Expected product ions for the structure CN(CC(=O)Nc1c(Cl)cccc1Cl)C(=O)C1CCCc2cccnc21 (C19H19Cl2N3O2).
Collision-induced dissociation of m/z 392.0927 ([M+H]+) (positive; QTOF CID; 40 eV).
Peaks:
ProductMz | 117.0578 | 130.0655 | 132.0815 | 160.0763 | 178.0868 | 203.1188
rel_int | 11 | 2 | 100 | 49 | 6 | 15
CCS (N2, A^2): 186.1
